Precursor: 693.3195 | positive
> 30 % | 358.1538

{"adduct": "[2M+Na]+", "neutral_mass": "335.1645", "formula": "C17H22FN3O3", "smiles": "COCCN1C(=O)NC2CN(C(=O)c3cc(C)ccc3F)CCC21", "instrument": "Bruker timsTOF Pro 2", "collision_energy": "stepped 20/40/60 eV", "ccs": "255.8"}
